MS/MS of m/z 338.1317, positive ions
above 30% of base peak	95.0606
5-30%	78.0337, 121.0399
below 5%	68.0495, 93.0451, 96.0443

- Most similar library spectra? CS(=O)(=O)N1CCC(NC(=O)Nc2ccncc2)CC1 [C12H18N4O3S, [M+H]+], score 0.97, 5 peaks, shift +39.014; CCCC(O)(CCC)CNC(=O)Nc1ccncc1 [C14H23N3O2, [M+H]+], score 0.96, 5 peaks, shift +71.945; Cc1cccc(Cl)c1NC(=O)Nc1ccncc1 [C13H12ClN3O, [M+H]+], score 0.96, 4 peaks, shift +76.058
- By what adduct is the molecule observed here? [M+H]+
- Composition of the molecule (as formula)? C16H17F2N3O3
- Identify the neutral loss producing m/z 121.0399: C10H13F2NO2
- Contained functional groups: methoxy, urea, benzene ring, pyridine
- 2D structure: c1cc(NC(=O)NCCc2ccc(OC)c(OC(F)F)c2)ccn1
- Instrument: Bruker timsTOF Pro 2
- Collision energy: 60 eV
- Collision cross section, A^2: 174.1
